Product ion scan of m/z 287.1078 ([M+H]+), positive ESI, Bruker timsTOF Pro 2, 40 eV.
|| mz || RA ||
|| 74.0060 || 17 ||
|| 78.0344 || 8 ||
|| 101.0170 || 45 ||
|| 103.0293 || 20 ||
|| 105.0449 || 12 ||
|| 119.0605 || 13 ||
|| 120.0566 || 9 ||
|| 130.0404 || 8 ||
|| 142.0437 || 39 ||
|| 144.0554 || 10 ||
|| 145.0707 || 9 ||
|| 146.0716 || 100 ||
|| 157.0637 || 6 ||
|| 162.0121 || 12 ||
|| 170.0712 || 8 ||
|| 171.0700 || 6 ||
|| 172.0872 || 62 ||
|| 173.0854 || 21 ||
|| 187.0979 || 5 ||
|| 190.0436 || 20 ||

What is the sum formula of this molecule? C13H14N6S. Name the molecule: 2-[4-(3-methyl-1,2,4-thiadiazol-5-yl)piperazin-1-yl]pyridine-3-carbonitrile. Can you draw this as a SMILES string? Cc1nsc(N2CCN(c3ncccc3C#N)CC2)n1.
